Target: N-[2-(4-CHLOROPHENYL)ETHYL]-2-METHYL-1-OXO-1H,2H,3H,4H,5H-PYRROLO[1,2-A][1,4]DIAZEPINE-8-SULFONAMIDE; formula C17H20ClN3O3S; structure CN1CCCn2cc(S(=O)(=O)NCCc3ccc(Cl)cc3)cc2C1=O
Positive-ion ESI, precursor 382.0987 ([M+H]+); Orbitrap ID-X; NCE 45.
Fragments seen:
+++ (over 30%): m/z 70.0648 [C4H8N+], 165.1021 [C9H13N2O+], 179.0814
++ (5 to 30%): m/z 94.0647 [C6H8N+], 106.0647 [C7H8N+], 227.0486 [C9H11N2O3S+]
+ (up to 5%): m/z 72.0440 [C3H6NO+], 96.0439 [C5H6NO+], 107.0726 [C7H9N+], 108.0805 [C7H10N+], 139.0306 [C8H8Cl+], 163.0864 [C9H11N2O+], 164.0942
